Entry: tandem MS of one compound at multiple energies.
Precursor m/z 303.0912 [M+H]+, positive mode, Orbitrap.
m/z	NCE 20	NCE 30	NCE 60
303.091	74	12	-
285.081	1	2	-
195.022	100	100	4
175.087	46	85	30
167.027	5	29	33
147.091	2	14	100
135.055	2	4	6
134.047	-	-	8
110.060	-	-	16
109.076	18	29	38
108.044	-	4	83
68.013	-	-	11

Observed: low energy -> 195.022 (C8H7N2O2S+) base peak; high energy -> 147.091 (C9H11N2+) base peak.
Fragments: 195.022 C8H7N2O2S+; 175.087 C10H11N2O+; 167.027 C7H7N2OS+; 147.091 C9H11N2+; 109.076 C6H9N2+; 68.013 C3H2NO+
Formula: C14H14N4O2S
Smiles: Cc1ccnc(NC(=O)CC2CSc3nccc(=O)n32)c1
